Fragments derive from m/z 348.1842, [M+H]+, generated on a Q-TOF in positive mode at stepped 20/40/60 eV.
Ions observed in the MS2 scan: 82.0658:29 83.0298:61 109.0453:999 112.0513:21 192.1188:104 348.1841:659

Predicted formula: C17H22FN5O2
Proper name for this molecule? N-{1-[(4-fluorophenyl)methyl]piperidin-4-yl}-2-(4-methyl-5-oxo-4,5-dihydro-1H-1,2,4-triazol-1-yl)acetamide
Molecular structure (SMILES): C1(NC(=O)Cn2ncn(C)c2=O)CCN(Cc2ccc(F)cc2)CC1
